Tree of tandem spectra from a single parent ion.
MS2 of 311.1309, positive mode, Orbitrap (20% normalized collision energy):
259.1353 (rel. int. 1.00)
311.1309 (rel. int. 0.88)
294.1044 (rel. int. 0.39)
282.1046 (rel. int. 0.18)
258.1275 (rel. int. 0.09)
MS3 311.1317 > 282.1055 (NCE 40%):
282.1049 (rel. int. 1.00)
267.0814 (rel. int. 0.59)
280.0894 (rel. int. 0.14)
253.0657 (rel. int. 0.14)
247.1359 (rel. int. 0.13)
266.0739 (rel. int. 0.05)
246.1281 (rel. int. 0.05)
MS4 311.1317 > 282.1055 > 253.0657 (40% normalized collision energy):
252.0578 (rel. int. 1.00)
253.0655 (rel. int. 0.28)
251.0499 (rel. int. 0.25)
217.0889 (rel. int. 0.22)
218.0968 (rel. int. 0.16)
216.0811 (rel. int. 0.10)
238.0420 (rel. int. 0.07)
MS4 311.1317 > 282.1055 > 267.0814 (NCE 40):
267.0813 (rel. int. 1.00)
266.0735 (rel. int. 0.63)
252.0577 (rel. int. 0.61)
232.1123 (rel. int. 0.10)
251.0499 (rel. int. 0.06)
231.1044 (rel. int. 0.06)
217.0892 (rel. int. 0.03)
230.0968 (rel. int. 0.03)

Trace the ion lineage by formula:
C19H20ClN2+ -(CH3N)-> C18H17ClN+ -(C2H5)-> C16H12ClN+
C19H20ClN2+ -(CH3N)-> C18H17ClN+ -(CH3)-> C17H14ClN+
Q: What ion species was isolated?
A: [M+H]+
Q: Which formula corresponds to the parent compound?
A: C19H19ClN2
Q: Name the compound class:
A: Organoheterocyclic compounds / Benzocycloheptapyridines
Q: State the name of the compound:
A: Desloratadine
Q: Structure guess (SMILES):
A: c1ccc2c(n1)C(=C1CCNCC1)c1ccc(Cl)cc1CC2
